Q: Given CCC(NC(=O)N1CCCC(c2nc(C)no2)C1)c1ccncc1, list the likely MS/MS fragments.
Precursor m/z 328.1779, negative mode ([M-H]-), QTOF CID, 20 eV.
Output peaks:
(96.0444, 7)
(122.0488, 16)
(133.0764, 4)
(137.0723, 100)
(161.0710, 10)
(178.0983, 49)
(328.1814, 7)
Collision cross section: 185.1
